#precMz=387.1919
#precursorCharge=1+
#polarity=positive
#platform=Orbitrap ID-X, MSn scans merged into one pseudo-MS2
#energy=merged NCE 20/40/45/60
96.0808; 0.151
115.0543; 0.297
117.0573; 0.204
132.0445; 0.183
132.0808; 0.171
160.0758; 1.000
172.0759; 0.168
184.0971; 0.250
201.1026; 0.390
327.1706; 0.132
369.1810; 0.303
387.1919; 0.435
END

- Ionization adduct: [M+NH4]+
- Candidate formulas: C22H27NS2 (-1.1 ppm), C21H23NO5 (+1.2 ppm), C13H27N3O7S (+3.0 ppm); 29 CHNOPSFCl formulas within 5 ppm
- What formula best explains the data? C21H23NO5
- State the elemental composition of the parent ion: C21H27N2O5+
- Biosynthetic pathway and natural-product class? Alkaloids > Tyrosine alkaloids > Isoquinoline alkaloids
- What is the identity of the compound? Fumaritridine
- Tentative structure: COc1cc2c(cc1O)C1(OC)Cc3ccc4c(c3C1N(C)CC2)OCO4
- Organisms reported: Fumaria rostellata
